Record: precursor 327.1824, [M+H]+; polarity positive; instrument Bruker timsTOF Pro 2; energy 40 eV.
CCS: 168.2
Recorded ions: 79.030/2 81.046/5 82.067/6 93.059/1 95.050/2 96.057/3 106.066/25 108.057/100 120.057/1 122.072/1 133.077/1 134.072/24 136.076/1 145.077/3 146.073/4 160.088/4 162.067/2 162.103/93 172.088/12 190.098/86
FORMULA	C18H22N4O2
SMILES	COCc1ccc(NC(=O)C2CCN(c3cnccn3)CC2)cc1
